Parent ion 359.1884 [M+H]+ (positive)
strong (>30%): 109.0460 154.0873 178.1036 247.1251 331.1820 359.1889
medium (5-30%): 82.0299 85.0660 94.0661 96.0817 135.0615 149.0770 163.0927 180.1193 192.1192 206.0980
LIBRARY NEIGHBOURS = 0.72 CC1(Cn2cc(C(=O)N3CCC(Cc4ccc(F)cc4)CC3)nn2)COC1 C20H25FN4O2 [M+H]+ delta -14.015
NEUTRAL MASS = 358.1805
CANDIDATE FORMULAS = C18H30O5S (-0.8 ppm), C13H31ClN4O3S (+1.6 ppm), C19H23FN4O2 (+1.7 ppm), C12H28F2N6S2 (+7.3 ppm), C16H24F6N2 (-9.1 ppm); 62 CHNOPSFCl formulas within 10 ppm
FORMULA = C19H23FN4O2
FRAGMENTS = 206.0980 C12H13FNO+, 180.1193 C11H15FN+, 178.1036 C11H13FN+, 163.0927 C11H12F+, 149.0770 C10H10F+, 135.0615 C9H8F+, 109.0460 C7H6F+, 85.0660 C5H9O+
DIAGNOSTIC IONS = 109.0460 = fluorobenzyl
SMILES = CC1(Cn2cc(C(=O)N3CCC(Cc4ccc(F)cc4)C3)nn2)COC1
INSTRUMENT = Bruker timsTOF Pro 2
COLLISION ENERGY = stepped 20/40/60 eV
CCS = 182.1
